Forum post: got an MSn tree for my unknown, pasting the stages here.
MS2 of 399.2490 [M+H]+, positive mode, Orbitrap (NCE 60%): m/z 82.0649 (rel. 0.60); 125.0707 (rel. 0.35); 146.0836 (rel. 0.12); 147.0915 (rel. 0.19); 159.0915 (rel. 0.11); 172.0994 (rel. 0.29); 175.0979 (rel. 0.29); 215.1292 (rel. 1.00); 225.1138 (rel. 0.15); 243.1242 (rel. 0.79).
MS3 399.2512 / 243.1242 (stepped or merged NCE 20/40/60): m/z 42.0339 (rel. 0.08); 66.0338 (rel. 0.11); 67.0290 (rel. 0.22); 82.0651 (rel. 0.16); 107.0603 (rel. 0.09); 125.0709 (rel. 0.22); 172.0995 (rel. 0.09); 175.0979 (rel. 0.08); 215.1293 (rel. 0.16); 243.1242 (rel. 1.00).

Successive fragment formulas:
C21H31N6O2+, minus C8H16N2O gives C13H15N4O+
Formula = C21H30N6O2
Smiles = CC(=O)N1CCC(CN(C)C(=O)c2cn(-c3nc(C)cc(C)n3)nc2C(C)C)C1
